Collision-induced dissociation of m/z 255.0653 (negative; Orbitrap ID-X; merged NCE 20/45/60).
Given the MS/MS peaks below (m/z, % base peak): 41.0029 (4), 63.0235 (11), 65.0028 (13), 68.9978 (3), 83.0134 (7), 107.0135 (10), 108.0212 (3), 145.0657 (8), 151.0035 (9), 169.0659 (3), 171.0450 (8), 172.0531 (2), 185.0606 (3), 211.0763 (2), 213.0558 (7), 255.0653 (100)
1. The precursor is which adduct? [M-H]-
2. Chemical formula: C15H12O4
3. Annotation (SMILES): O=C1CC(c2ccccc2)Oc2cc(O)cc(O)c21
4. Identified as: Pinocembrin
5. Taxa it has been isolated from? Glycyrrhiza glabra, Boesenbergia rotunda and others
